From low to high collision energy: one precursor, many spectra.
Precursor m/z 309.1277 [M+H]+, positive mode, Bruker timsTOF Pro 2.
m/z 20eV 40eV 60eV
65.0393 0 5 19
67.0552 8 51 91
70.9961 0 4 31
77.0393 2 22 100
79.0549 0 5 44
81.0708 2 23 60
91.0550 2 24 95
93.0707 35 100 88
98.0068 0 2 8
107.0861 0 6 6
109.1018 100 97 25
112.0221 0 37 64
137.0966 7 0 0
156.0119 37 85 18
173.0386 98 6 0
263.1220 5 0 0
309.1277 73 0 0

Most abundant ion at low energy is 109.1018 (C8H13+); at high energy it is 77.0393 (C6H5+).
formula	C15H20N2O3S
smiles	n1c(CC(=O)O)csc1CNC(=O)C1CC2CC2CC1C
name	2-{2-[({4-methylbicyclo[4.1.0]heptan-3-yl}formamido)methyl]-1,3-thiazol-4-yl}acetic acid
